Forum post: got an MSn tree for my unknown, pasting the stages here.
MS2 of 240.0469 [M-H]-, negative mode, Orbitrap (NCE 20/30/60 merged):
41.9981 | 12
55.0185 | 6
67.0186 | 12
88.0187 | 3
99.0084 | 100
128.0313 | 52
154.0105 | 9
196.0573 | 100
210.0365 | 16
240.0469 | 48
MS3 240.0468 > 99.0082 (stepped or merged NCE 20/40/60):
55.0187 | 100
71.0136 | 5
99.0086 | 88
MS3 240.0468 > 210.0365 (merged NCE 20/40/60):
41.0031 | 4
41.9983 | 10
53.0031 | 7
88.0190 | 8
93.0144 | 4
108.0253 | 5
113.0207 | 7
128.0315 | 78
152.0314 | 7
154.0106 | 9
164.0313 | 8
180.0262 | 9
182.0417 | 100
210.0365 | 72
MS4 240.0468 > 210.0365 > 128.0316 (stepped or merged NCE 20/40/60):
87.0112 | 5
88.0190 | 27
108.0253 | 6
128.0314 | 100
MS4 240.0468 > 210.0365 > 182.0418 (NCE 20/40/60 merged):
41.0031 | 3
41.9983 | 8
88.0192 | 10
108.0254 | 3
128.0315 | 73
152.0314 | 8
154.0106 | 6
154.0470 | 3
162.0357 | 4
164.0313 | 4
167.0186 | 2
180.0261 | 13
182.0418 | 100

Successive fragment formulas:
C11H8F2NO3- -(C7H5F2N)-> C4H3O3-
C11H8F2NO3- -(CH2O)-> C10H6F2NO2- -(C4H2O2)-> C6H4F2N-
C11H8F2NO3- -(CH2O)-> C10H6F2NO2- -(CO)-> C9H6F2NO-
What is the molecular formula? C11H9F2NO3. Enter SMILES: O=C(O)C1CC(=O)N(c2ccc(F)c(F)c2)C1.
